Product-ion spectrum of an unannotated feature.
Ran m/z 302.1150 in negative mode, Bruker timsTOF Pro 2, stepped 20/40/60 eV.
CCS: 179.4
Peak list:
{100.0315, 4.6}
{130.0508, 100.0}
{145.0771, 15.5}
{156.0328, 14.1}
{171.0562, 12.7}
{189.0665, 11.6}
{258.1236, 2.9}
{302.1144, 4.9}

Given [M-H]-, one obtains M = 302.1150 + 1.0073 = 303.1223 Da.
There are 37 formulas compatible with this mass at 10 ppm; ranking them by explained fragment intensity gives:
C15H17N3O4 +1.2 ppm, 100%
C9H18N7O3P +4.6 ppm, 100%
C8H23ClN5O3P -1.4 ppm, 91%
Tied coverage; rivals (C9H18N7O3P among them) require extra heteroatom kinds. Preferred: C15H17N3O4, +1.2 ppm, RDBE 9.
Fragments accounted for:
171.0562 C10H7N2O-, loss of C5H9NO3
156.0328 C9H4N2O-, loss of C6H12NO3
145.0771 C9H9N2-, loss of C6H7NO4
130.0508 C5H8NO3-, loss of C10H8N2O
Fragment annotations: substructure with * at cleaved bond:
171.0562 *C(=O)Cc1nn(C)c2ccccc12
156.0328 *C(=O)Cc1nn(*)c2ccccc12
145.0771 *Cc1nn(C)c2ccccc12
130.0508 *N1CCOCC1C(=O)O
Formula C15H17N3O4 - structure Cn1nc(CC(=O)N2CCOCC2C(=O)O)c2ccccc21.
